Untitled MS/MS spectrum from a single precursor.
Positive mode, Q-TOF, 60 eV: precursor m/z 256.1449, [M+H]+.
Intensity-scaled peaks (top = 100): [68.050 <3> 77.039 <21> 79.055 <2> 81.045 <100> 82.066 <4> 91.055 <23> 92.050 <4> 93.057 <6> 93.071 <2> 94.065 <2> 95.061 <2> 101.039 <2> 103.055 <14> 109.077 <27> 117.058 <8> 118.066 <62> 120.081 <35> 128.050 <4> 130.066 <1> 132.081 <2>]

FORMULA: C15H17N3O
SMILES: CCn1cc(CC(=O)N2CCc3ccccc32)cn1
